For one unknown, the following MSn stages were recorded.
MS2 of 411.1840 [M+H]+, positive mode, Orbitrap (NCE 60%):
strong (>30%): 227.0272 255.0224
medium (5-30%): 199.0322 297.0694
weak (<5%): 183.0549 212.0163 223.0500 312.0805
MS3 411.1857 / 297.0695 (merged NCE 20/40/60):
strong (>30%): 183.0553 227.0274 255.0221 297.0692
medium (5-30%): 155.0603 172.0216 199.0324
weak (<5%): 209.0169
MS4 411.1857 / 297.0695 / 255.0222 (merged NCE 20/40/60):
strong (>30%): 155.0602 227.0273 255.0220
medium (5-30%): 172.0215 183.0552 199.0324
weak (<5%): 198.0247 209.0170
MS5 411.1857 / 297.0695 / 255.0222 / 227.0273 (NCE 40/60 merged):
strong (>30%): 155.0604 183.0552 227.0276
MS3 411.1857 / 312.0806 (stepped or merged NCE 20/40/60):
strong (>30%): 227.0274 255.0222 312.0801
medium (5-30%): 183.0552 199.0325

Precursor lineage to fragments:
C22H27N4O2S+, minus C6H14N2 gives C16H13N2O2S+, minus C3H6 gives C13H7N2O2S+, minus CO gives C12H7N2OS+
C22H27N4O2S+, minus C6H13N gives C16H14N3O2S+
Question: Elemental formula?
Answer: C22H26N4O2S
Question: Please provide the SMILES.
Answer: CC(C)N1C(=O)c2cccnc2Sc2cc(C(=O)N3CCCN(C)CC3)ccc21
